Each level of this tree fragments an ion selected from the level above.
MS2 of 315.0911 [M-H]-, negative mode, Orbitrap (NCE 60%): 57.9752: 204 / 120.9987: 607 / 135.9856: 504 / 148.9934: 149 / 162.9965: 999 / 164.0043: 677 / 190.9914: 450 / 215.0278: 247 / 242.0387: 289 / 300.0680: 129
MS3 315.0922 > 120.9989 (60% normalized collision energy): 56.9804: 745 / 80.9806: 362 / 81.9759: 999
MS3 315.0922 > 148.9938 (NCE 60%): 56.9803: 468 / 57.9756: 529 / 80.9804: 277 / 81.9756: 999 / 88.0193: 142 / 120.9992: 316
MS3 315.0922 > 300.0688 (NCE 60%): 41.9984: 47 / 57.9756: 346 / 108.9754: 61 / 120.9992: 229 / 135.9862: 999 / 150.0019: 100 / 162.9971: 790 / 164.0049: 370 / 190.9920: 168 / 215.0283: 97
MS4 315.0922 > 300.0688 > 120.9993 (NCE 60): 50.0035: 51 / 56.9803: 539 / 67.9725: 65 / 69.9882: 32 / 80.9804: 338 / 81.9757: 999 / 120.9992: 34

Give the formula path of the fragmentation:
C15H15N4O2S- -(C9H12N3O2)-> C6H3NS-
C15H15N4O2S- -(C8H12N3O)-> C7H3NOS-
C15H15N4O2S- -(CH3)-> C14H12N4O2S- -(C8H9N3O2)-> C6H3NS-
1. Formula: C15H16N4O2S
2. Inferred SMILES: CCn1nc(C)cc1C(=O)Nc1nc2ccc(OC)cc2s1
